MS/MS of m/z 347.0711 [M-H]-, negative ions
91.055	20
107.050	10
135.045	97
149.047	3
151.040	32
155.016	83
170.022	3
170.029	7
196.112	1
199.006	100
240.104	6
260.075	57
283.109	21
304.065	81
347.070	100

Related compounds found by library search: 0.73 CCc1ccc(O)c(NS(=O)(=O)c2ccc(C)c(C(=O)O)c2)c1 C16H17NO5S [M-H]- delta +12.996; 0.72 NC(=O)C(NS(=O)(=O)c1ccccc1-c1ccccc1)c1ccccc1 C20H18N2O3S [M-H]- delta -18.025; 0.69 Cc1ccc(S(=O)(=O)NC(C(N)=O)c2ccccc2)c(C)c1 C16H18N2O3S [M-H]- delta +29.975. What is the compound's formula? C16H16N2O5S. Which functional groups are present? carboxylic acid, amide, sulfonamide, benzene ring. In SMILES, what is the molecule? Cc1cc(C(=O)O)ccc1S(=O)(=O)NC(C(N)=O)c1ccccc1. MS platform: Bruker timsTOF Pro 2. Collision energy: 20/40/60 eV combined. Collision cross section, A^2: 190.3.
